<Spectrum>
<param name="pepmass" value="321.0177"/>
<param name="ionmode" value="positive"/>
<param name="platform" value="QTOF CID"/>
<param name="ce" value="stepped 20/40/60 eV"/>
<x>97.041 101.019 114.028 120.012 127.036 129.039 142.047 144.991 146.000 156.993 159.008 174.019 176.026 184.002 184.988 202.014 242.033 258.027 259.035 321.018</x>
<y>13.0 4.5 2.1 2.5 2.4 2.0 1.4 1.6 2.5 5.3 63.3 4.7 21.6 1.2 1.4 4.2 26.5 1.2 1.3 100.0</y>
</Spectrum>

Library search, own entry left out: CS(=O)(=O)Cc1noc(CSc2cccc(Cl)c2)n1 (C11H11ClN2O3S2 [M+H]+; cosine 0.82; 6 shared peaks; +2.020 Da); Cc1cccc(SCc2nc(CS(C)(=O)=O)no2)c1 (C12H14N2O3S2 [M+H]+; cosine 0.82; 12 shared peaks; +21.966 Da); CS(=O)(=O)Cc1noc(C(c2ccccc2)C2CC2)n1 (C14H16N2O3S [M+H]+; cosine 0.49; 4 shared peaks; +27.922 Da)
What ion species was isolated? [M+H]+
Formula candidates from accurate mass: C11H10F2N2O3S2 (+1.0 ppm), C19H3F3O2 (+6.0 ppm), C9H10ClFN6S2 (+7.3 ppm), C11H11ClFN2O4P (-7.7 ppm); 101 CHNOPSFCl formulas within 10 ppm
Identify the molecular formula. C11H10F2N2O3S2
Rings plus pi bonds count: 7
Record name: 5-{[(3,4-difluorophenyl)sulfanyl]methyl}-3-(methanesulfonylmethyl)-1,2,4-oxadiazole
Translate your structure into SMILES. CS(=O)(=O)Cc1noc(CSc2ccc(F)c(F)c2)n1
